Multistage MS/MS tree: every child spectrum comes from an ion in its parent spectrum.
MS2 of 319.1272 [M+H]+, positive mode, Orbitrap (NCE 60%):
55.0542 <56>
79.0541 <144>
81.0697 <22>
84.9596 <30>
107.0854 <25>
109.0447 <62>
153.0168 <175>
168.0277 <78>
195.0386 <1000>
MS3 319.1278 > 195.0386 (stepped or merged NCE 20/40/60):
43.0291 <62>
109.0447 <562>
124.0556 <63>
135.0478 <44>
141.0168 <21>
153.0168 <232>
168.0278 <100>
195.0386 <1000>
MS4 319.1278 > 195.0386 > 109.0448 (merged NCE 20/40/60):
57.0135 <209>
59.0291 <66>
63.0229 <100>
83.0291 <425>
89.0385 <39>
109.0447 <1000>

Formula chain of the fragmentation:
C17H20FN2OS+ -(C8H12O)-> C9H8FN2S+
Formula: C17H19FN2OS
Smiles: O=C(CCC1CCCC1)Nc1nc(-c2ccc(F)cc2)cs1
